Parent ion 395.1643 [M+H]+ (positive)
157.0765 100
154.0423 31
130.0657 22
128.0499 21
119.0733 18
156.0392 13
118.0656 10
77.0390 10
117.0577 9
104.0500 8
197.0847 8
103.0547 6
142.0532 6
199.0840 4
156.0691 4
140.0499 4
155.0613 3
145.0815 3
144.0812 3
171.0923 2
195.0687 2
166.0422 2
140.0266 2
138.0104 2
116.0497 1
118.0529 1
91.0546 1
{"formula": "C22H23ClN4O", "smiles": "O=C(CCc1cnn(-c2ccccc2)c1)N1CCN(c2cccc(Cl)c2)CC1", "name": "1-[4-(3-chlorophenyl)piperazin-1-yl]-3-(1-phenyl-1H-pyrazol-4-yl)propan-1-one", "instrument": "Bruker timsTOF Pro 2", "collision_energy": "60 eV", "ccs": "187.4"}
